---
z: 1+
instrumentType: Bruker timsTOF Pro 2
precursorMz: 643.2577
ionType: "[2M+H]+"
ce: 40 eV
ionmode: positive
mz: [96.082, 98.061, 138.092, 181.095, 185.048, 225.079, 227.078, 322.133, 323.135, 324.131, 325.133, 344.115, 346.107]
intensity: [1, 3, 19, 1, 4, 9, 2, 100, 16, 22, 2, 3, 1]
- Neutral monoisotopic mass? 321.1244
- Elemental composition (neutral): C16H20ClN3O2
- how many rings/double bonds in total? 8
- Please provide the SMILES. CCC(NC(=O)NCc1cccc(Cl)c1)c1c(C)noc1C
